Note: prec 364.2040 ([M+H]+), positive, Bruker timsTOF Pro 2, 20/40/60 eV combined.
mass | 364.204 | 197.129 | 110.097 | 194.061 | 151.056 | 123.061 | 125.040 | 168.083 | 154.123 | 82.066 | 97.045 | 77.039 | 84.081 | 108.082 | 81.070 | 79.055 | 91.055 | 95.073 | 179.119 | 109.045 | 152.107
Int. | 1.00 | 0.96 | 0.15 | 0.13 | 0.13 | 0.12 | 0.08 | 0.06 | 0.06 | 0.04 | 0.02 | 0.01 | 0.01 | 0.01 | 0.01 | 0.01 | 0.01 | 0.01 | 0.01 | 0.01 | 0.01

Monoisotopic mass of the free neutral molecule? 363.1958. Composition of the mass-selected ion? C19H27FN3O3+. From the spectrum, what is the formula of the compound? C19H26FN3O3. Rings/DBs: 8. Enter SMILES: c1(F)ccc2c(c1)OCCN(C(=O)NC1CCOC1C1CCNCC1)C2. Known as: rac-8-fluoro-N-[(2R,3S)-2-(piperidin-4-yl)oxolan-3-yl]-2,3,4,5-tetrahydro-1,4-benzoxazepine-4-carboxamide.
